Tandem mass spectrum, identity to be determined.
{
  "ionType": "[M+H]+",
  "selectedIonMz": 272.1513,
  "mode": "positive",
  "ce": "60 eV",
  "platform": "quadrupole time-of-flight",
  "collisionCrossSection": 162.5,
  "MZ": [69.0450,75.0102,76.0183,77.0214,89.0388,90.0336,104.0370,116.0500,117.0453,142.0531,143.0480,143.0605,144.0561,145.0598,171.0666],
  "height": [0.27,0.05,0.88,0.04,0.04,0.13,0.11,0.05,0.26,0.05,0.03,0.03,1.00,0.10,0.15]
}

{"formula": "C14H17N5O", "smiles": "N1(C(=O)c2cc(-n3cccn3)ccn2)CCNC(C)C1"}
